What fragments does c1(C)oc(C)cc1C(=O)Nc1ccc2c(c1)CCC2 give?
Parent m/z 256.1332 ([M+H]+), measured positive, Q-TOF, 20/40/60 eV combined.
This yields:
+ (≤ 5 %): m/z 95.050 105.070 115.055
++ (5–30 %): m/z 81.034 97.065 132.081 160.076
+++ (> 30 %): m/z 123.045 256.134
CCS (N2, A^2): 163.1
